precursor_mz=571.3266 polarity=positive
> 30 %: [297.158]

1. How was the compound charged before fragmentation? [2M+Na]+
2. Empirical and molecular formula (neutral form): C16H22N2O2
3. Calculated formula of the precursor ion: C32H44N4NaO4+
4. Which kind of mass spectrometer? Bruker timsTOF Pro 2
5. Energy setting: 20/40/60 eV combined
6. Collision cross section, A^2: 234.9
